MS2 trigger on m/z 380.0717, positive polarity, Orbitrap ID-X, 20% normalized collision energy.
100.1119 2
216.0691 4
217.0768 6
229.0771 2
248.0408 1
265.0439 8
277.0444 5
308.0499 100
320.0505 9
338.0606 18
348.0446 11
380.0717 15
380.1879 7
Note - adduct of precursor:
[M+H]+
Molecule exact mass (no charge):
379.0638
Formula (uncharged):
C16H14FN3O5S
Which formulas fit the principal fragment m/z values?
348.0446 C15H11FN3O4S+, 338.0606 C14H13FN3O4S+, 308.0499 C13H11FN3O3S+
Structural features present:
ester, methoxy, sulfonamide, urea, benzene ring, pyridine, aryl fluoride
Elucidated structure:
COC(=O)CN1C(=O)N(c2ccc(C)c(F)c2)c2ncccc2S1(=O)=O
